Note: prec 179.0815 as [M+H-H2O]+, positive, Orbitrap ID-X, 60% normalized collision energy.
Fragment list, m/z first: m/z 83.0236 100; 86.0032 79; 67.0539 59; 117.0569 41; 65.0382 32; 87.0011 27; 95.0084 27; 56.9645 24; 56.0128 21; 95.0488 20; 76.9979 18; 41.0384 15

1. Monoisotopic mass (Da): 196.0848
2. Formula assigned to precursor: C9H11N2O2+
3. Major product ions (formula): 95.0488 C6H7O+, 83.0236 C3H3N2O+, 67.0539 C5H7+, 65.0382 C5H5+, 41.0384 C3H5+
4. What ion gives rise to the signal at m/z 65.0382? C5H5+
5. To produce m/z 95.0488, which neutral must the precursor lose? C3H4N2O
6. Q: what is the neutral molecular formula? C9H12N2O3
7. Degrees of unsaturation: 5
8. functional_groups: carboxylic acid
9. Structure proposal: Cc1noc(C2C(C(=O)O)C2(C)C)n1
